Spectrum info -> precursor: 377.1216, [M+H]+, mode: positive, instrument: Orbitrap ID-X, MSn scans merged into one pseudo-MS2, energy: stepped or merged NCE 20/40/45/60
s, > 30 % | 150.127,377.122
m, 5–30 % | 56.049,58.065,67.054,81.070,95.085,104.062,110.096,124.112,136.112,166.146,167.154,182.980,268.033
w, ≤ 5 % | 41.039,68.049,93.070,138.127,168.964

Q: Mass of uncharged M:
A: 376.1150
Q: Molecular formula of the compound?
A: C19H25BrN2O
Q: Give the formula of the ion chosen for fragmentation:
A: C19H26BrN2O+
Q: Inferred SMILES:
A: O=C(CCc1ccccc1Br)N1CC(N2CC3CCCC3C2)C1
